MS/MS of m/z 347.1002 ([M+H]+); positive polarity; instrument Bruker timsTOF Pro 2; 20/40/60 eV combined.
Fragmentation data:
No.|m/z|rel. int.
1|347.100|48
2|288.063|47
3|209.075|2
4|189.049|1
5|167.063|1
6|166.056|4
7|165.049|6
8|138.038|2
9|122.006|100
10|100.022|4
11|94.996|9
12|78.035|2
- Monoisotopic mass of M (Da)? 346.0922
- Determine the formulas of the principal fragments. 288.063 C14H14N3S2+; 165.049 C8H9N2S+; 122.006 C6H4NS+; 100.022 C4H6NS+; 94.996 C5H3S+
- Empirical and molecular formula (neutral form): C16H18N4OS2
- Double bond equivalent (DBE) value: 10
- Predicted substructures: amide, tertiary amine, nitrile, pyrrolidine, thiophene, thiazole
- Annotated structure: CC(=O)NC1(c2nc(C)cs2)CCN(Cc2ccc(C#N)s2)C1
